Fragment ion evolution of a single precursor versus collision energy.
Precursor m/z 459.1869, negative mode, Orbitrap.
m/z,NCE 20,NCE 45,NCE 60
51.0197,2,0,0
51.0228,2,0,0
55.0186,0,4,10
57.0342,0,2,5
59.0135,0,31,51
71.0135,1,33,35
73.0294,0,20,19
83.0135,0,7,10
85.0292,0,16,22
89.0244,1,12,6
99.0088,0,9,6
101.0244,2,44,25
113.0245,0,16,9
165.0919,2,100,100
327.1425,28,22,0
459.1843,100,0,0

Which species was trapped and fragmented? [M-H]-
Which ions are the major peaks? 165.0919 C10H13O2-; 113.0245 C5H5O3-; 101.0244 C4H5O3-; 89.0244 C3H5O3-; 85.0292 C4H5O2-; 73.0294 C3H5O2-; 71.0135 C3H3O2-; 59.0135 C2H3O2-
Composition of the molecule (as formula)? C21H32O11
Molecular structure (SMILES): CC(CCc1ccc(O)cc1)OC1OC(COC2OCC(O)(CO)C2O)C(O)C(O)C1O
Reference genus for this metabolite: Betula
